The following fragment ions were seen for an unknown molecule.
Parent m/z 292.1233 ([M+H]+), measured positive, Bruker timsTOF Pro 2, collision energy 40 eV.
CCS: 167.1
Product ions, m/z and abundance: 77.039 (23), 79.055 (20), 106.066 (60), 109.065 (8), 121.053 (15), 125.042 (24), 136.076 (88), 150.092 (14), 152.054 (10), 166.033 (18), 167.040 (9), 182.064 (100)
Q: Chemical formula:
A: C13H17N5OS
Q: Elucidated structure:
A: C=CCn1nnnc1SCc1ncc(C)c(OC)c1C
